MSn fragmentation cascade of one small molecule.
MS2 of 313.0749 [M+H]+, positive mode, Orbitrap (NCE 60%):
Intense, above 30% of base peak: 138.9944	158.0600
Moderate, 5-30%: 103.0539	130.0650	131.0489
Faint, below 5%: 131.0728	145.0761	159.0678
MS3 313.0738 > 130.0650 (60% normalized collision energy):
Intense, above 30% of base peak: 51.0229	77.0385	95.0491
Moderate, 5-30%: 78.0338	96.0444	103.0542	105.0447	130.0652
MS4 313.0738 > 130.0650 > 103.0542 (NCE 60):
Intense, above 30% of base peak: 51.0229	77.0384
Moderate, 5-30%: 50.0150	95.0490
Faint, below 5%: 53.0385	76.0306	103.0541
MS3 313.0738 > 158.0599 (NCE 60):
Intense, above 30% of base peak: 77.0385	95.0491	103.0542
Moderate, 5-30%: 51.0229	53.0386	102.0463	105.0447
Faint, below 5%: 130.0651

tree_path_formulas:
C17H14ClN2O2+ -(C8H6ClNO2)-> C9H8N+ -(CHN)-> C8H7+
C17H14ClN2O2+ -(C7H6ClNO)-> C10H8NO+
Chemical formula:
C17H13ClN2O2
Which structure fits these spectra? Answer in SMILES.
c1(Cl)ccccc1C(=O)NCc1ccc(-c2ccco2)nc1
